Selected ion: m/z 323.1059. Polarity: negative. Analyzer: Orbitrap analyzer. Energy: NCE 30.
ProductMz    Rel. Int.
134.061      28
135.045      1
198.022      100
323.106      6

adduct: [M-H]-
candidate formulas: C14H22ClFO5 (-2.5 ppm), C15H20N2O4S (-3.7 ppm), C13H14F2N6O2 (-4.5 ppm); 29 CHNOPSFCl formulas within 5 ppm
formula: C15H20N2O4S
class: Carbonyl compounds
smiles: CC(=O)c1ccc(S(=O)(=O)NC(=O)NC2CCCCC2)cc1
name: acetohexamide
